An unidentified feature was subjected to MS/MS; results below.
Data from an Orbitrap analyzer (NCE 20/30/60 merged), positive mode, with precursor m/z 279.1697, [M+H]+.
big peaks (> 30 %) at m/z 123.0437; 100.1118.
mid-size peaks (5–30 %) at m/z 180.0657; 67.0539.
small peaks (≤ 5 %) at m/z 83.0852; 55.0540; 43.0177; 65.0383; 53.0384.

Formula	C15H22N2O3
Smiles	Cc1coc(C)c1C(=O)NCC(=O)NC1CCCCC1
